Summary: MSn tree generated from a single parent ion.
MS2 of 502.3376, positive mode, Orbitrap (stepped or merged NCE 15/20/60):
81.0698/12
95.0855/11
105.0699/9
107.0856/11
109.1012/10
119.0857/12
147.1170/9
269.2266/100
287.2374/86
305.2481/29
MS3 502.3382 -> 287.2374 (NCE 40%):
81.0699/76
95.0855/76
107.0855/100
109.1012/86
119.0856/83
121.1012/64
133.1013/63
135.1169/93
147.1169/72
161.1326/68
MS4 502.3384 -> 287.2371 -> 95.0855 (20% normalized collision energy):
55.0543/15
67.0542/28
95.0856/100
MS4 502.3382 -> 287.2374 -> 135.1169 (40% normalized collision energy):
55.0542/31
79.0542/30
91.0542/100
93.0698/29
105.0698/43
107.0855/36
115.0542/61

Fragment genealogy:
C26H48NO8+ -(C6H17NO7)-> C20H31O+ -(C13H20O)-> C7H11+
C26H48NO8+ -(C6H17NO7)-> C20H31O+ -(C10H16O)-> C10H15+
State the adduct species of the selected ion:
[M+NH4]+
State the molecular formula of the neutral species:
C26H44O8
Compound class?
Terpene glycosides
Which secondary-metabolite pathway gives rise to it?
Terpenoids; Diterpenoids
Tentative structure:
C=C1C(OC2OC(CO)C(O)C(O)C2O)CC2C(C)(C)C(O)CCC2(C)C1CCC(C)=CCO
From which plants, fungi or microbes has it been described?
Acanthospermum hispidum
